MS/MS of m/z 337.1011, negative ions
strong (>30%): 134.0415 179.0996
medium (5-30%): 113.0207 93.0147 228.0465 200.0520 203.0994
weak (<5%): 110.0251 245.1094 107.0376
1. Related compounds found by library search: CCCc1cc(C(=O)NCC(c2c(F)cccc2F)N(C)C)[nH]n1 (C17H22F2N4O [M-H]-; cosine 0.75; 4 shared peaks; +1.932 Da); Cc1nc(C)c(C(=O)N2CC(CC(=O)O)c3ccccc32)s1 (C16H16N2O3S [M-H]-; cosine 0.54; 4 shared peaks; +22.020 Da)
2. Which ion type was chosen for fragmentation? [M-H]-
3. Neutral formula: C16H16F2N2O4
4. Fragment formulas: 228.0465 C13H7FNO2-; 134.0415 C8H5FN-; 113.0207 C6H3F2-; 110.0251 C5H4NO2-; 93.0147 C6H2F-
5. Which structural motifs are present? carboxylic acid, amide, tertiary amine, benzene ring, furan, aryl fluoride
6. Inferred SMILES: CN(C)C(CNC(=O)c1cc(C(=O)O)co1)c1c(F)cccc1F
7. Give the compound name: 5-{[2-(2,6-difluorophenyl)-2-(dimethylamino)ethyl]carbamoyl}furan-3-carboxylic acid
8. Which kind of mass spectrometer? Bruker timsTOF Pro 2
9. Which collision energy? 40 eV
10. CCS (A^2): 185.7
